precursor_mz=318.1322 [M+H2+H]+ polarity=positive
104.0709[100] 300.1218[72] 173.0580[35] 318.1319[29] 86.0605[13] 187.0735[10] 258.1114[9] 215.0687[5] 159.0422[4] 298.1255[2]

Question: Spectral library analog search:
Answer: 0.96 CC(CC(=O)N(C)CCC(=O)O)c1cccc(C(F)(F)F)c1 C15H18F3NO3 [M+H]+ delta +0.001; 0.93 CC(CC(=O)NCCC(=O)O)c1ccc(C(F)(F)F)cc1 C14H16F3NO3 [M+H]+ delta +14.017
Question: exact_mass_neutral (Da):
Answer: 315.1082
Question: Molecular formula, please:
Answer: C15H16F3NO3
Question: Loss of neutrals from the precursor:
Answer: H2O (water) to 300.1218
Question: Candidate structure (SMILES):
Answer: CC(CNC(=O)C1CC1c1ccc(C(F)(F)F)cc1)C(=O)O
Question: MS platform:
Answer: Bruker timsTOF Pro 2
Question: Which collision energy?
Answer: 20 eV
Question: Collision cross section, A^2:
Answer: 162.7
